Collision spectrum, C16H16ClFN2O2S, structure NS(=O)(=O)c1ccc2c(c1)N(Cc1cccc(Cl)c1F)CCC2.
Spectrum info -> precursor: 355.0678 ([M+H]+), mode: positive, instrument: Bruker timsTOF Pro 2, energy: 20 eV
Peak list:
132.0813:25[C9H10N+] 143.0062:59[C7H5ClF+] 196.0433:4[C9H10NO2S+] 211.0547:30 212.0622:72 239.1110:4[C16H14FN+] 274.0808:17[C16H14ClFN+] 275.0879:100 355.0688:60[C16H17ClFN2O2S+]
Collision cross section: 177.6
